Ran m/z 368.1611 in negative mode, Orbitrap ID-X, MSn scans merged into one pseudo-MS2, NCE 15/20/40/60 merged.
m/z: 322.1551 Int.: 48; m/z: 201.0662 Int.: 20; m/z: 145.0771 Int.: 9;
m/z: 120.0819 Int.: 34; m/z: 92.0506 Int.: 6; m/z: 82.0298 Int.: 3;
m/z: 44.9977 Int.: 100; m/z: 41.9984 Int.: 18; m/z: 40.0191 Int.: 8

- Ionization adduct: [M+HCOO]-
- Candidate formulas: C16H25ClF3N (+0.4 ppm), C19H21N3O2 (-1.5 ppm), C10H23FN7O2P (-1.8 ppm), C14H21F4N3O (+2.5 ppm), C14H24F3N3S (-4.4 ppm); 14 CHNOPSFCl formulas within 5 ppm
- What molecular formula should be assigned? C19H21N3O2
- What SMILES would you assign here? Cc1cc(C)cc(NC(=O)NC2CCN(c3ccccc3)C2=O)c1
- Assigned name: 1-(3,5-DIMETHYLPHENYL)-3-(2-OXO-1-PHENYLPYRROLIDIN-3-YL)UREA
